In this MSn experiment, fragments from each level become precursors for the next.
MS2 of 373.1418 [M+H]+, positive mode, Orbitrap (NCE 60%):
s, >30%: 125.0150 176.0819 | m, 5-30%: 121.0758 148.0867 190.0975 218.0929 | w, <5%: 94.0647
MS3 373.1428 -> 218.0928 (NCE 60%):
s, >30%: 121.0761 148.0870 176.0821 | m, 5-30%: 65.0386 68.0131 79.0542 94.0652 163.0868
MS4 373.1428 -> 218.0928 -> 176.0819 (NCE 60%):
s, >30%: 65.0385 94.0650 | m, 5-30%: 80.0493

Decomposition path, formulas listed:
C19H22ClN4O2+ -(C8H10ClN)-> C11H12N3O2+ -(C2H2O)-> C9H10N3O+
Q: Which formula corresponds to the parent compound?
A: C19H21ClN4O2
Q: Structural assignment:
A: Cc1nc2cc(=O)[nH]n2c(C)c1CCC(=O)N(C)Cc1ccc(Cl)cc1
